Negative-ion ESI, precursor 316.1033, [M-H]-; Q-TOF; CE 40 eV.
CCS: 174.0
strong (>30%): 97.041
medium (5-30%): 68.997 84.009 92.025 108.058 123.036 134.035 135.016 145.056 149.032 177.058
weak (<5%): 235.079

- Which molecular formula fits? C12H14F3N5O2
- Elucidated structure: Cc1cc(NC(=O)C(C)Nc2cnn(CC(F)(F)F)c2)on1
